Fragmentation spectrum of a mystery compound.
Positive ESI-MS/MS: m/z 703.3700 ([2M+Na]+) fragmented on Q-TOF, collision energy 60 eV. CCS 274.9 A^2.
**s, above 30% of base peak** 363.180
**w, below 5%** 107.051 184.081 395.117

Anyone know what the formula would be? C19H24N4O2. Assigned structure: CNC(=O)c1ccc(N2CCC(Oc3cc(C)ccc3C)CC2)nn1. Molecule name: 6-[4-(2,5-dimethylphenoxy)piperidin-1-yl]-N-methylpyridazine-3-carboxamide.
